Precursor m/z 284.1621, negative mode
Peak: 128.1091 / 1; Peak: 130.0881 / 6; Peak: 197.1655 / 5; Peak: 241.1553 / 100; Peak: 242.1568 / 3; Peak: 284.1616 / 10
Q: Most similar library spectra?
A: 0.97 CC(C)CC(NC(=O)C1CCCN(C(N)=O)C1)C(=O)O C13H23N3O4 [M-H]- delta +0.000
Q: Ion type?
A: [M-H]-
Q: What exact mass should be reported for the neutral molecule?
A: 285.1689
Q: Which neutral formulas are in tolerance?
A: C13H23N3O4 (+1.8 ppm), C11H25F2N3OS (+2.6 ppm), C12H26F2NO2P (+8.6 ppm); 12 CHNOPSFCl formulas within 10 ppm
Q: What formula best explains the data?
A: C13H23N3O4
Q: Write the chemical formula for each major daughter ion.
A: 241.1553 C12H21N2O3-, 197.1655 C11H21N2O-, 130.0881 C6H12NO2-
Q: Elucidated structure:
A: CCC(C)C(NC(=O)C1CCCN(C(N)=O)C1)C(=O)O
Q: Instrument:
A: Bruker timsTOF Pro 2
Q: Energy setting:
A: 20 eV
Q: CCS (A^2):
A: 174.0
